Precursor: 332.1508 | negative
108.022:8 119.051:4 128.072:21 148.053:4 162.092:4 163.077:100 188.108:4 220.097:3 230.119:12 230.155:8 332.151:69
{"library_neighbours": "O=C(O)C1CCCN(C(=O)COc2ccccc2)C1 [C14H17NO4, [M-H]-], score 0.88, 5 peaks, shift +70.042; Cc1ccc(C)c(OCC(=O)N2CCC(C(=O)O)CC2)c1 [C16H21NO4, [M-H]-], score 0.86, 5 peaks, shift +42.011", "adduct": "[M-H]-", "neutral_mass": "333.1576", "formula": "C18H23NO5", "fragments": "230.119 C14H16NO2-, 163.077 C10H11O2-, 128.072 C6H10NO2-", "smiles": "C1(C(=O)O)CCCN(C(=O)COc2cccc3c2OC(C)(C)C3)C1", "instrument": "Bruker timsTOF Pro 2", "collision_energy": "stepped 20/40/60 eV", "ccs": "179.2"}
